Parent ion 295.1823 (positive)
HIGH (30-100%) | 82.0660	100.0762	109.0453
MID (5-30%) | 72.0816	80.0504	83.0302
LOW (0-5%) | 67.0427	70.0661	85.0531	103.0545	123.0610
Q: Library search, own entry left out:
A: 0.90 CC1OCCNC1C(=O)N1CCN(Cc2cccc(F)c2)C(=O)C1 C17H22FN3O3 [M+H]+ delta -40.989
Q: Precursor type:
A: [M+H]+
Q: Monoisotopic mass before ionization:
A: 294.1744
Q: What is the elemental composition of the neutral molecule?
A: C16H23FN2O2
Q: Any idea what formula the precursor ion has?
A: C16H24FN2O2+
Q: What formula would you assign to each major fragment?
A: 109.0453 C7H6F+, 103.0545 C8H7+, 100.0762 C5H10NO+, 82.0660 C5H8N+, 72.0816 C4H10N+
Q: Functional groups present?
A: amide; secondary amine; benzene ring; morpholine; aryl fluoride
Q: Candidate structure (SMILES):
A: CC1OCCNC1C(=O)NCC(C)(C)c1ccccc1F
Q: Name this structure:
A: (2R,3S)-N-[2-(2-fluorophenyl)-2-methylpropyl]-2-methylmorpholine-3-carboxamide
Q: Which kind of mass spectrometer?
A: Bruker timsTOF Pro 2
Q: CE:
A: 60 eV
Q: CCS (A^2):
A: 166.9
